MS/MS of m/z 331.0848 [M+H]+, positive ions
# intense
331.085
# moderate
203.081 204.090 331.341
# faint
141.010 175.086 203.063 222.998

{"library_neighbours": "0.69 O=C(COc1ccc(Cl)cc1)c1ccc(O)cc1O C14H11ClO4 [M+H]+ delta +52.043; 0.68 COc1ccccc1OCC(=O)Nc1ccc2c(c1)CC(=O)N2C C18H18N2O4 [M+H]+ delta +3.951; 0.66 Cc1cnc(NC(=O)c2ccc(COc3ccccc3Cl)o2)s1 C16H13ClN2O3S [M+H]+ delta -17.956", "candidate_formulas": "C17H15ClN2O3 (+1.2 ppm), C7H15F5N4O3S (-3.0 ppm), C15H14N4O3S (-3.4 ppm), C13H13F3N4OS (+4.0 ppm); 40 CHNOPSFCl formulas within 5 ppm", "formula": "C17H15ClN2O3", "fragments": "204.090 C11H12N2O2+, 203.081 C11H11N2O2+, 175.086 C10H11N2O+", "smiles": "O=C(COc1ccc(Cl)cc1)Nc1ccc2c(c1)CCC(=O)N2", "instrument": "Orbitrap ID-X", "collision_energy": "20% (normalized)"}
